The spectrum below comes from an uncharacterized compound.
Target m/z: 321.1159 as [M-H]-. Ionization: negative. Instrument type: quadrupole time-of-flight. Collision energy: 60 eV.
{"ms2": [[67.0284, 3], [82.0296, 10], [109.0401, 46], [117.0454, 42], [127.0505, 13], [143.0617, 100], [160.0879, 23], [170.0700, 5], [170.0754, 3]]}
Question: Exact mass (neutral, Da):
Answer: 322.1241
Question: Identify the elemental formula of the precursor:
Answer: C15H15F2N4O2-
Question: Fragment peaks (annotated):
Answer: 160.0879 C9H10N3-; 143.0617 C9H7N2-; 127.0505 C5H7N2O2-; 117.0454 C7H5N2-; 109.0401 C5H5N2O-; 82.0296 C4H4NO-; 67.0284 C3H3N2-
Question: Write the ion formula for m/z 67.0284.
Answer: C3H3N2-
Question: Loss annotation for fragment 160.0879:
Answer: C6H5F2NO2
Question: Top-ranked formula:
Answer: C15H16F2N4O2
Question: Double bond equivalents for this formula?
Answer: 9
Question: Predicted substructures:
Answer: amide; lactam; benzene ring; imidazole
Question: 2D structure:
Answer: C(F)(F)n1c(C(C)NC(=O)C2CCC(=O)N2)nc2ccccc21
